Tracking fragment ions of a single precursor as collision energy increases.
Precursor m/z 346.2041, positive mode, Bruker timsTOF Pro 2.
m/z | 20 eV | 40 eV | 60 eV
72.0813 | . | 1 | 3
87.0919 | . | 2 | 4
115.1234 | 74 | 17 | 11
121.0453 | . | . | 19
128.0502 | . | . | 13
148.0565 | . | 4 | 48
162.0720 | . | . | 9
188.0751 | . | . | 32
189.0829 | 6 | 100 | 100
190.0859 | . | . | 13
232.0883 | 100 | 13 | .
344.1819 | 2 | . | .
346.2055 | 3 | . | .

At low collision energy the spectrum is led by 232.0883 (C12H11FN3O+); at high energy, 189.0829 (C11H10FN2+) takes over.
1. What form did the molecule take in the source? [M+H]+
2. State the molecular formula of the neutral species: C18H24FN5O
3. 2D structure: CN1CCCN(C(=O)NC(c2cccc(F)c2)c2nccn2C)CC1
